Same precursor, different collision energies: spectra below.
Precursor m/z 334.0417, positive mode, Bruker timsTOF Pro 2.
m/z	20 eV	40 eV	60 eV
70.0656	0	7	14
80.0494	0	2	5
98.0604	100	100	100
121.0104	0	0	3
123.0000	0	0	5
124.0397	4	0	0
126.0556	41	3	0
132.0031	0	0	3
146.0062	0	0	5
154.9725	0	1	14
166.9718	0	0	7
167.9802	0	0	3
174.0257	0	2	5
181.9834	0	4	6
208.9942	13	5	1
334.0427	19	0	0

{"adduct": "[M+H]+", "formula": "C15H12ClN3O2S", "smiles": "CN1CC(c2nc(-c3sc4ccccc4c3Cl)no2)CC1=O", "name": "4-[3-(3-chloro-1-benzothiophen-2-yl)-1,2,4-oxadiazol-5-yl]-1-methylpyrrolidin-2-one"}
